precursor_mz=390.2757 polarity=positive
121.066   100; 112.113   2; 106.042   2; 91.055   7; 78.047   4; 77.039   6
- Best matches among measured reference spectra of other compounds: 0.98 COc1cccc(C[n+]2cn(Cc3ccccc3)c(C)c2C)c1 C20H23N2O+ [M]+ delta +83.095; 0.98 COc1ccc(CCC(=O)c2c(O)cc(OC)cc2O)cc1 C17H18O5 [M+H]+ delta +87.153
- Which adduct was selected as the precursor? [M+H]+
- Monoisotopic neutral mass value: 389.2678
- Candidate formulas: C15H35N9OS (-0.3 ppm), C22H35N3O3 (+1.5 ppm), C20H37F2N3S (+2.0 ppm), C22H35F4N (-5.5 ppm), C18H31N9O (+8.4 ppm); 22 CHNOPSFCl formulas within 10 ppm
- Formula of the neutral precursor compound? C22H35N3O3
- Does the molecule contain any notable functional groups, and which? alcohol; methoxy; tertiary amine; urea; benzene ring; piperidine; pyrrolidine
- What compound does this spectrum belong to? 2-(2-hydroxypropan-2-yl)-N-({1-[(4-methoxyphenyl)methyl]piperidin-4-yl}methyl)pyrrolidine-1-carboxamide
- Write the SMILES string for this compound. COc1ccc(CN2CCC(CNC(=O)N3CCCC3C(C)(C)O)CC2)cc1
- MS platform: Bruker timsTOF Pro 2
- Which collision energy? 60 eV
- CCS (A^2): 198.3
